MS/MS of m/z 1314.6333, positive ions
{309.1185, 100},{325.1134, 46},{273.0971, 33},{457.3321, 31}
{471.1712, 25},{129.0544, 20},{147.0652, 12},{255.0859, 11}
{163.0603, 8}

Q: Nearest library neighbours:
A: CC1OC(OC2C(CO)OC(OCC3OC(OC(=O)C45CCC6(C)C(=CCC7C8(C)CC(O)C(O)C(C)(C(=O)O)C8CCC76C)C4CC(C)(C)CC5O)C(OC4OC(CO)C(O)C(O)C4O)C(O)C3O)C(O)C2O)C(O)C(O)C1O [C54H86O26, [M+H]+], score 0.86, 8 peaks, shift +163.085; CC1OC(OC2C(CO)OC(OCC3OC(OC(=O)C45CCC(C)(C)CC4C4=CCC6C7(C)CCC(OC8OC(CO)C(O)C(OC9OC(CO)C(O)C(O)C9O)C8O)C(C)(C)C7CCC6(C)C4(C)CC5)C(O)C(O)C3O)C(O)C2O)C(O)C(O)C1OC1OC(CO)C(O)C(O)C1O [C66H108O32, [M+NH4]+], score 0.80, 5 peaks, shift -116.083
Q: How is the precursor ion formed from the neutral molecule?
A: [M+NH4]+
Q: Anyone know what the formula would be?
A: C60H96O30
Q: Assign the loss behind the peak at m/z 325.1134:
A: C48H79NO20
Q: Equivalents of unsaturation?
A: 13
Q: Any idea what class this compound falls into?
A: Prenol lipids / Terpene glycosides
Q: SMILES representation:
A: C12(C)CC(O)C(OC3OC(CO)C(O)C(O)C3O)C(C)(C(=O)O)C1CCC1(C)C2CC=C2C3CC(C)(C)CCC3(C(=O)OC3OC(COC4OC(CO)C(OC5OC(C)C(O)C(O)C5O)C(O)C4O)C(O)C(O)C3OC3OC(CO)C(O)C(O)C3O)CCC21C
Q: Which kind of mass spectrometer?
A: Orbitrap ID-X
Q: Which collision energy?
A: NCE 15%
